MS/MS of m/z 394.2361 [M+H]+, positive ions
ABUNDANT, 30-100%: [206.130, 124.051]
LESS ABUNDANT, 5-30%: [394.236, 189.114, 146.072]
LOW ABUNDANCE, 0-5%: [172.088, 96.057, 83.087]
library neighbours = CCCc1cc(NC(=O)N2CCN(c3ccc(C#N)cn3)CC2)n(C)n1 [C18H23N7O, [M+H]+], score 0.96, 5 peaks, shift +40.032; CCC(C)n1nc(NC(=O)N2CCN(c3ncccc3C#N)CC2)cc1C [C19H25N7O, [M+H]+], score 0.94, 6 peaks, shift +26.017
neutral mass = 393.2277
formula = C21H27N7O
fragments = 206.130 C11H16N3O+; 189.114 C10H13N4+; 172.088 C10H10N3+; 146.072 C8H8N3+; 124.051 C5H6N3O+
smiles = Cc1cc(NC(=O)N2CCN(c3ccc(C#N)cn3)CC2)nn1C1CCCCC1
instrument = Bruker timsTOF Pro 2
collision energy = stepped 20/40/60 eV
ccs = 192.5
